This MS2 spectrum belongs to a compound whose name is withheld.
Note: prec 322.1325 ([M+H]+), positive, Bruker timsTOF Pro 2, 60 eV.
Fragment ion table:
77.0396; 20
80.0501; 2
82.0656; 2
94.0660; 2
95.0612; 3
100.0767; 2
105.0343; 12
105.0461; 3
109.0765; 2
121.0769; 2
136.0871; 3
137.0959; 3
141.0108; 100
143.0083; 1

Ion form [M+H]+; neutral M computed as 322.1325 - 1.0073 = 321.1252.
Taking C16H20ClN3O2 from the 45 candidates at 10 ppm (+2.6 ppm error, RDBE 8).
Major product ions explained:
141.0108 C7H6ClO+, loss of C9H15N3O
105.0343 C7H5O+, loss of C9H16ClN3O
95.0612 C5H7N2+, loss of C11H14ClNO2
77.0396 C6H5+, loss of C10H16ClN3O2; phenyl
Pieces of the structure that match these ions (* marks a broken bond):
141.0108 *Cc1ccc(O)c(Cl)c1
105.0343 *Cc1ccc(O)c(*)c1
Pretty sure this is 2-chloro-4-{[2-methyl-2-(1-methyl-1H-pyrazol-4-yl)morpholin-4-yl]methyl}phenol, C16H20ClN3O2, SMILES Cn1cc(C2(C)CN(Cc3ccc(O)c(Cl)c3)CCO2)cn1.
